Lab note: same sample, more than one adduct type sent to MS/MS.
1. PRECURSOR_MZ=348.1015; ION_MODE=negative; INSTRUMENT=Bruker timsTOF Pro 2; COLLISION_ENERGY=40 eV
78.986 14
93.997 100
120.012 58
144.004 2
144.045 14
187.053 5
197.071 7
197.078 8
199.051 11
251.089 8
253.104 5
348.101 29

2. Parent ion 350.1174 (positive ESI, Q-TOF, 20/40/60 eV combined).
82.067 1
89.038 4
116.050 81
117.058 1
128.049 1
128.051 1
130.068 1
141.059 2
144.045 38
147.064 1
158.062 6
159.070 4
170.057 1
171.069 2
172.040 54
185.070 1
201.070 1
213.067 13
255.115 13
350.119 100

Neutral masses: 349.1088 from 348.1015 as [M-H]-, 349.1101 from 350.1174 as [M+H]+.
Empirical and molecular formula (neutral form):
C16H19N3O4S
Annotated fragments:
from the [M+H]+ precursor, 213.067 C12H9N2O2+; 172.040 C10H6NO2+; 144.045 C9H6NO+; 116.050 C8H6N+
Canonical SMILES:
CS(=O)(=O)NC1CCN(C(=O)c2cc(O)nc3ccccc23)CC1
